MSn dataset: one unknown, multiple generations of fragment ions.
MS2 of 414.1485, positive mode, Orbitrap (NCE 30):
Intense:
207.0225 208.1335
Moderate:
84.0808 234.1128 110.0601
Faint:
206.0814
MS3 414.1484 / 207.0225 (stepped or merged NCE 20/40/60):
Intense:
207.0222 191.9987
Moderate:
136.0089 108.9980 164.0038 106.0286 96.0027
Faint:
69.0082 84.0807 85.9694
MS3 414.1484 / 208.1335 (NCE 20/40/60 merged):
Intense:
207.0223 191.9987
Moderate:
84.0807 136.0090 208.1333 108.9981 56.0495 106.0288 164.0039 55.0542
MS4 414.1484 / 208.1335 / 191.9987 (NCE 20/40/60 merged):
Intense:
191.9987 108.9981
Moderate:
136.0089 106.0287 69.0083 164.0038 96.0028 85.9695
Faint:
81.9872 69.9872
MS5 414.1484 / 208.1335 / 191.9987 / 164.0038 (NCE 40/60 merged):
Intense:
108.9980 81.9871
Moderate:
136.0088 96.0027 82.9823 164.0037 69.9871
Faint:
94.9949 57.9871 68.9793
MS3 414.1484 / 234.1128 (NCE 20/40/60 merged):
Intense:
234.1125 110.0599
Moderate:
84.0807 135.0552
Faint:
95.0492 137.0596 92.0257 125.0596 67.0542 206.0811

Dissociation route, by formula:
C21H24N3O4S+, minus C12H17NO2 gives C9H7N2O2S+
C21H24N3O4S+, minus C9H6N2O2S gives C12H18NO2+
C21H24N3O4S+, minus C8H8N2OS gives C13H16NO3+
Q: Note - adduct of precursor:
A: [M+H]+
Q: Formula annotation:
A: C21H23N3O4S
Q: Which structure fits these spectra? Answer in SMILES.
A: c1cc(OC2CCN(C(=O)Nc3nc4c(OC)cccc4s3)CC2)ccc1OC
